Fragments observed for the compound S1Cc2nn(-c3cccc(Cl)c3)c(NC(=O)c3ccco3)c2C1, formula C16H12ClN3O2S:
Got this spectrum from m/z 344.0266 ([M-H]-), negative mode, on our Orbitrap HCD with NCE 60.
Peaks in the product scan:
67.018	100	C4H3O-
159.019	90	C8H3N2O2-
175.006	77	C9H4ClN2-
230.012	57	C11H5ClN3O-
151.006	52
41.998	41	CNO-
52.019	36
71.991	19
205.007	17	C9H5N2O2S-
49.008	16	C4H-
126.985	15
298.038	14	C15H9ClN3O2-
41.003	14
108.986	13
220.016	12
203.001	12	C10H4ClN2O-
